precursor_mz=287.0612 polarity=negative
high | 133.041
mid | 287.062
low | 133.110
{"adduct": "[M-H]-", "formula": "C13H12N4O2S", "fragments": "133.041 C7H5N2O-", "smiles": "O=C(C)Nc1nc(Cn2ccc(C)c(C#N)c2=O)cs1", "instrument": "Bruker timsTOF Pro 2", "collision_energy": "20 eV", "ccs": "169.7"}
